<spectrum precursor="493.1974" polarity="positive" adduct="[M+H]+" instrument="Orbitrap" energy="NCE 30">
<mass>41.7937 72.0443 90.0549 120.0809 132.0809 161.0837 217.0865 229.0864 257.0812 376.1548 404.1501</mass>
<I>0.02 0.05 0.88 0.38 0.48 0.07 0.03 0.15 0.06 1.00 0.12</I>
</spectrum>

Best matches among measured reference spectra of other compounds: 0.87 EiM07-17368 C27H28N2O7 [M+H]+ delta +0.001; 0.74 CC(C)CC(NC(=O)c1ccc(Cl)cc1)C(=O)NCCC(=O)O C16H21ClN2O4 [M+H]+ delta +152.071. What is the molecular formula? C27H28N2O7. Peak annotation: 376.1548 C23H22NO4+; 229.0864 C14H13O3+; 132.0809 C9H10N+; 120.0809 C8H10N+; 90.0549 C3H8NO2+. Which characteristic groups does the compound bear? carboxylic acid, amide, benzene ring. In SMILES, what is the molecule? Cc1c(OCC(=O)NC(Cc2ccccc2)C(=O)NCCC(=O)O)ccc2c3c(c(=O)oc12)CCC3. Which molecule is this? EiM07-17364.
